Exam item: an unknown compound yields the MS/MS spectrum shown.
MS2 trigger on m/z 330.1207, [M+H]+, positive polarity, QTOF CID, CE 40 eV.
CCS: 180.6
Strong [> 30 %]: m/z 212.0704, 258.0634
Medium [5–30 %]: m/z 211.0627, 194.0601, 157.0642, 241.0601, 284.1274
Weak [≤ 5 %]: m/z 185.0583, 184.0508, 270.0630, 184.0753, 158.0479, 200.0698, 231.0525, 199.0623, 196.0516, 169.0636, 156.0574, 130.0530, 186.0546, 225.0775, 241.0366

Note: [M+H]+ assumed; M = 330.1207 - 1.0073 = 329.1134 Da.
We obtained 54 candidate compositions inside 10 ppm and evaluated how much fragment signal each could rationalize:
C12H16FN5O5 -0.4 ppm, 93%
C13H20FN5S2 -3.0 ppm, 96%
C15H15N5O4 +3.1 ppm, 100%
C13H12FN9O -4.4 ppm, 98%
C10H16ClN9O2 +5.7 ppm, 96%
A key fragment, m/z 284.1274, matches C15H16N4O2+ derived from C15H15N5O4 and has no counterpart in C13H12FN9O.
Most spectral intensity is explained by C15H15N5O4; it sits at +3.1 ppm with RDBE 11.
Assigned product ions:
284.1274 C15H16N4O2+, loss of a nitro radical (NO2)
270.0630 C12H8N5O3+, loss of C3H8O
258.0634 C11H8N5O3+, loss of C4H8O
211.0627 C11H7N4O+, loss of C4H9NO3
Fragment-to-structure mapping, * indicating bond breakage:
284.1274 *c1ccc(-n2ncc3c(=O)n(CC(O)CC)cnc32)cc1
270.0630 *Cn1cnc2c(cnn2-c2ccc([N+](=O)[O-])cc2)c1=O
258.0634 *n1cnc2c(cnn2-c2ccc([N+](=O)[O-])cc2)c1=O
211.0627 *c1ccc(-n2ncc3c(=O)n(*)cnc32)cc1
Taken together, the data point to 5-(2-hydroxybutyl)-1-(4-nitrophenyl)-1H,4H,5H-pyrazolo[3,4-d]pyrimidin-4-one (C15H15N5O4; CCC(O)Cn1cnc2c(cnn2-c2ccc([N+](=O)[O-])cc2)c1=O).
